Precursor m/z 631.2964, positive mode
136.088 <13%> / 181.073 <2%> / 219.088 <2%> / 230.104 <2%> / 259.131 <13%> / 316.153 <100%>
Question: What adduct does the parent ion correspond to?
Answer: [2M+H]+
Question: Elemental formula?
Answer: C14H17N7O2
Question: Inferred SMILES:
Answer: Cc1nnc2n1CC(Nc1c(C#N)c(=O)n(C)c(=O)n1C)CC2
Question: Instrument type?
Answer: Bruker timsTOF Pro 2
Question: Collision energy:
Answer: 60 eV
Question: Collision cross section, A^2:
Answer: 226.3
